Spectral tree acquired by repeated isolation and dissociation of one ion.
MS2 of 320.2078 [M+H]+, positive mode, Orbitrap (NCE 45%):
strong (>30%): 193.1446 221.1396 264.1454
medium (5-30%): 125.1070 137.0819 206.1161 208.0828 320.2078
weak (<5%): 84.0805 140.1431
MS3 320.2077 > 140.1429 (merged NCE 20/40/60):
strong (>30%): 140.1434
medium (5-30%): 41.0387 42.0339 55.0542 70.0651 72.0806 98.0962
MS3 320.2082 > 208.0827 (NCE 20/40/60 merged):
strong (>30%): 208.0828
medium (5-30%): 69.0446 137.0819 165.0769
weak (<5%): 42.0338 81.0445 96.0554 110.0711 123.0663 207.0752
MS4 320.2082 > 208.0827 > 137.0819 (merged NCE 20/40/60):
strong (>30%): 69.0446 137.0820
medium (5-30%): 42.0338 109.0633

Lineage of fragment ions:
C16H26N5O2+ -(C8H16)-> C8H10N5O2+
{"formula": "C16H25N5O2", "smiles": "CC(C)CN1CCn2c1nc1c2c(=O)n(CC(C)C)c(=O)n1C"}
